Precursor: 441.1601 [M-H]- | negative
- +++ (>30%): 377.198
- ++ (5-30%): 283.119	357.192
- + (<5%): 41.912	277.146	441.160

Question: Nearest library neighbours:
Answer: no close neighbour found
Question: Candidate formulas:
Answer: C22H32ClFN2S2 (-1.3 ppm), C15H29F3O11 (+2.7 ppm), C19H27FN4O5S (-2.8 ppm), C20H33Cl2FO5 (-3.5 ppm), C21H29F2N2O2PS (+4.1 ppm); 110 CHNOPSFCl formulas within 5 ppm
Question: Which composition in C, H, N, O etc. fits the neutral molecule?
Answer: C19H27FN4O5S
Question: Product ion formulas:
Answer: 377.198 C19H26FN4O3-; 357.192 C19H25N4O3-; 283.119 C15H15N4O2-
Question: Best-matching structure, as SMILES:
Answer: CN1c2cc(F)c(NC(=O)C3CCCN(C(=O)OC(C)(C)C)C3)cc2N(C)S1(=O)=O
Question: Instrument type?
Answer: Orbitrap ID-X
Question: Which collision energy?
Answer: 20% (normalized)
